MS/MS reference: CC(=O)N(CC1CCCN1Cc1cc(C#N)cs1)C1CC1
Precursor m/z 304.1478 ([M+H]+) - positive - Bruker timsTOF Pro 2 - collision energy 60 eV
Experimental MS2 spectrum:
>30%: 84.080 [C5H10N+],122.006 [C6H4NS+],126.092 [C7H12NO+]
5-30%: 94.995 [C5H3S+],78.034 [C5H4N+],82.065 [C5H8N+],70.065 [C4H8N+],94.065 [C6H8N+],122.096 [C8H12N+]
<5%: 85.051 [C4H7NO+],80.049 [C5H6N+],108.080 [C7H10N+],113.083 [C6H11NO+],96.081 [C6H10N+]
Ion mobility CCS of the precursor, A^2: 170.4
